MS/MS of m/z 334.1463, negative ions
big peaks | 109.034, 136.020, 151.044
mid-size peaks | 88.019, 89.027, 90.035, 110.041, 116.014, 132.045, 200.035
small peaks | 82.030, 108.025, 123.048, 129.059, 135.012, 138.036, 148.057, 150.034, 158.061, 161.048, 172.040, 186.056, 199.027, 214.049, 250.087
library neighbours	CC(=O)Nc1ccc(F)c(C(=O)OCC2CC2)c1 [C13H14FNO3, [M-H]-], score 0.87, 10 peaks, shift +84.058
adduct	[M-H]-
formula	C18H22FNO4
fragments	151.044 C8H6FNO-; 136.020 C7H3FNO-; 109.034 C6H4FN-
smiles	CC(=O)Nc1ccc(F)c(C(=O)OC2C3CCCOC3C2(C)C)c1
name	8,8-dimethyl-2-oxabicyclo[4.2.0]octan-7-yl 5-acetamido-2-fluorobenzoate
instrument	Bruker timsTOF Pro 2
collision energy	60 eV
ccs	187.1
